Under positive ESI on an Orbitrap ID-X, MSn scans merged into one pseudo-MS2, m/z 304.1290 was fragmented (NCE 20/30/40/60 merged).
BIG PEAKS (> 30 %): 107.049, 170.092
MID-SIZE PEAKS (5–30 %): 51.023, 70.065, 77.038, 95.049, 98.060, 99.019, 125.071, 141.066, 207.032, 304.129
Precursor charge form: [M+H]+
Candidate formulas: C15H17N3O4 (-0.6 ppm), C11H21F3NO3P (+2.0 ppm), C15H23ClFNS (-2.2 ppm), C10H20F3N3O2S (-3.7 ppm); 15 CHNOPSFCl formulas within 5 ppm
Write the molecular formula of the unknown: C15H17N3O4
Which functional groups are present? amide; imide; phenol; urea; benzene ring; piperidine
Annotated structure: O=C1NC(=O)C2(CCCN(C(=O)Cc3ccc(O)cc3)C2)N1
